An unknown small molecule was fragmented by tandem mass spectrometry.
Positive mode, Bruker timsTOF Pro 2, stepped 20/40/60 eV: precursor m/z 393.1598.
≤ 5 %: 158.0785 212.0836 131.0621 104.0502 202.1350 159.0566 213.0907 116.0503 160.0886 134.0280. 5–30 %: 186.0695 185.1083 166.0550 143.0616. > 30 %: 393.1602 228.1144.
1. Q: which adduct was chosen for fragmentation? [M+H]+
2. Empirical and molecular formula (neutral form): C18H24N4O4S
3. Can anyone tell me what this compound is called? 3-(4-methoxy-1,1-dioxo-1lambda6-thiolan-3-yl)-1-[1-phenyl-5-(propan-2-yl)-1H-pyrazol-4-yl]urea
4. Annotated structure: C1(NC(=O)Nc2cnn(-c3ccccc3)c2C(C)C)CS(=O)(=O)CC1OC
